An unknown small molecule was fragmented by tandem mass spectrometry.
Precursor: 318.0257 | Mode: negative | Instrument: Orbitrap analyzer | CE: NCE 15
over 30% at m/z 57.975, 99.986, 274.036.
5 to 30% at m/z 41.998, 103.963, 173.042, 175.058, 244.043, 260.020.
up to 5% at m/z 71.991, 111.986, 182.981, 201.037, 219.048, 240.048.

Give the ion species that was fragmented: [M-H]-
Exact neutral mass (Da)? 319.0337
Any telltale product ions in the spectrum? 41.998 = cyanate
Molecular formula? C15H13NO3S2
Count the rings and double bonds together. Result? 10
Groups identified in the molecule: carboxylic acid; lactam; thioether; benzene ring
Which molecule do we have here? Epalrestate
Putative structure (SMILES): S1C(=S)N(CC(=O)O)C(=O)C1=CC(C)=Cc1ccccc1
